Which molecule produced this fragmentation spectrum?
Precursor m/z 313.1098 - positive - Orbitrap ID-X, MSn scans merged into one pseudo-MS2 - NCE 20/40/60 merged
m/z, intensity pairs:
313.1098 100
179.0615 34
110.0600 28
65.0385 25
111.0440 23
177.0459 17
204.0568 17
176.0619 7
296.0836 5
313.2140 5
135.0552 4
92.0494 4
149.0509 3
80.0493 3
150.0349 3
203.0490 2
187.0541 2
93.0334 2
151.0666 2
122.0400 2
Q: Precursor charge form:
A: [M+H]+
Q: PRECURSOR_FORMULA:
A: C16H14FN4O2+
Q: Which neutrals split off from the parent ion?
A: H3N (ammonia) to 296.0836
Q: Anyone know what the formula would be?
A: C16H13FN4O2
Q: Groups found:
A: phenol; aniline nitrogen; benzene ring; pyrimidine; aryl fluoride
Q: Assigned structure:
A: Oc1cccc(Nc2ncc(F)c(Nc3cccc(O)c3)n2)c1
